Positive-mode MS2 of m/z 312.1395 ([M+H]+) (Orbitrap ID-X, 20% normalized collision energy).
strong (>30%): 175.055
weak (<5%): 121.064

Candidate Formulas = C19H18FNO2 (+0.2 ppm), C9H16F3N7O2 (+1.5 ppm), C13H24Cl2FN3 (-2.9 ppm), C22H17NO (+3.9 ppm); 17 CHNOPSFCl formulas within 5 ppm
Formula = C19H18FNO2
Smiles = COc1ccc(CNCc2ccc(-c3ccc(F)cc3)o2)cc1
